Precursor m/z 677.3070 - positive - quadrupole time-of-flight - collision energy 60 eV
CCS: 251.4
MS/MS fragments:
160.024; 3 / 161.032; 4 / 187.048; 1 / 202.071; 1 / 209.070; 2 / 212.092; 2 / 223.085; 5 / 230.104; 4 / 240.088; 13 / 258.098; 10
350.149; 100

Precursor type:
[2M+Na]+
Give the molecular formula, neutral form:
C18H21N3O3
Q: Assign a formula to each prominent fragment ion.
350.149 C18H21N3NaO3+, 223.085 C12H12N2NaO+, 161.032 C6H6N2NaO2+
Name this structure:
N-[(1R,2R)-2-hydroxycyclohexyl]-3-[(pyridin-4-yl)methoxy]pyridine-2-carboxamide
Please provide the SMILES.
O=C(NC1CCCCC1O)c1ncccc1OCc1ccncc1
